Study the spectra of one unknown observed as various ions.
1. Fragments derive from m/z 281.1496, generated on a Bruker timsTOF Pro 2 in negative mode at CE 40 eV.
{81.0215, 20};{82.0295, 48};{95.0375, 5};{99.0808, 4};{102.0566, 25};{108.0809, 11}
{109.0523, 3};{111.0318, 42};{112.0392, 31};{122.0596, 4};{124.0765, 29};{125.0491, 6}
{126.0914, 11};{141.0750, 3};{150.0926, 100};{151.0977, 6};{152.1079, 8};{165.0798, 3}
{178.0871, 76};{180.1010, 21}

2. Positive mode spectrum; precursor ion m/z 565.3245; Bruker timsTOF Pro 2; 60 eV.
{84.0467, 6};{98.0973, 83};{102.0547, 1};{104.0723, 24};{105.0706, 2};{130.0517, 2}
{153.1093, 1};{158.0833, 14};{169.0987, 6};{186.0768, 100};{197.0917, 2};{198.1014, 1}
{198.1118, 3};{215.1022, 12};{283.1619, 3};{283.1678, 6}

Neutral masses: 282.1569 from 281.1496 as [M-H]-; 282.1586 from 565.3245 as [2M+H]+.
FORMULA: C14H22N2O4
FRAGMENTS: from the [M-H]- precursor, 178.0871 C10H12NO2-, 150.0926 C9H12NO-, 112.0392 C5H6NO2-, 111.0318 C5H5NO2-, 82.0295 C4H4NO-
SMILES: CCN(CC(=O)O)C(=O)C1CC(=O)N(C2CCCC2)C1
